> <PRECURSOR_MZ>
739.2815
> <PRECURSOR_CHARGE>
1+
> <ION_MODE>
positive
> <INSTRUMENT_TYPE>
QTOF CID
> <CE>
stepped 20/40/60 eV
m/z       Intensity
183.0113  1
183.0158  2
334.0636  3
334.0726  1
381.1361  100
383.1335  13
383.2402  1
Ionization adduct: [2M+Na]+
What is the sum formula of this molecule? C18H22N4O2S
